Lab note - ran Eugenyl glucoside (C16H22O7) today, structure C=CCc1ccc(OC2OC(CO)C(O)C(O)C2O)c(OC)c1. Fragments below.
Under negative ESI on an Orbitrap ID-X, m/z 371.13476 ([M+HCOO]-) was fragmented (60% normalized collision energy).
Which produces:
{"m_z": [44.99782, 119.04997, 145.02918, 148.05269], "intensity": [100, 3, 4, 5]}
